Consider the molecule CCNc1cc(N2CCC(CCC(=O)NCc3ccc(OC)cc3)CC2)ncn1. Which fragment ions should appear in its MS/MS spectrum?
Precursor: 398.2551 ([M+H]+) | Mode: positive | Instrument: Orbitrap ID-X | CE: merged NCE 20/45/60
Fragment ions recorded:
strong (>30%): 121.0648 [C8H9O+] 398.2549 [C22H32N5O2+]
medium (5-30%): 91.0541 [C7H7+] 120.0805 [C8H10N+]
weak (<5%): 261.1723 279.1157
